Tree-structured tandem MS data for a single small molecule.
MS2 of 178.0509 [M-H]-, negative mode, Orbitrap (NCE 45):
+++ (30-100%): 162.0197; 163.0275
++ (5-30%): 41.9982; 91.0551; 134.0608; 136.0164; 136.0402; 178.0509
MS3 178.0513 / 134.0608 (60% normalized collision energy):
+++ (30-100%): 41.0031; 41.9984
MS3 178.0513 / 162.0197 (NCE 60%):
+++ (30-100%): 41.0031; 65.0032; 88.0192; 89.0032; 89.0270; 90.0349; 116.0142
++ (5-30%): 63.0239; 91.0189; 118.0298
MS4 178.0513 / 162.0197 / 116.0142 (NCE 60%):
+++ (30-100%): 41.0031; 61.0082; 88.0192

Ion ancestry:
C9H8NO3-, minus CO2 gives C8H8NO-
C9H8NO3-, minus CH4 gives C8H4NO3-, minus CH2O2 gives C7H2NO-
1. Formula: C9H9NO3
2. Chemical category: Isoindoles and derivatives / Isoindoles
3. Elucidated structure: CC1NC(=O)c2cc(O)cc(O)c21
